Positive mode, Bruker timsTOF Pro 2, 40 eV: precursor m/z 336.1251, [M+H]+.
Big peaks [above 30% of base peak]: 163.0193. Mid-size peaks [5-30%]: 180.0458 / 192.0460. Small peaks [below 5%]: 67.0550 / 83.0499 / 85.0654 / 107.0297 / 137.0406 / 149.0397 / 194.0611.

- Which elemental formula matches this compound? C17H18FNO5
- Elucidated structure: O=C(O)CCN(C(=O)c1cc2cc(F)ccc2o1)C1CCOCC1
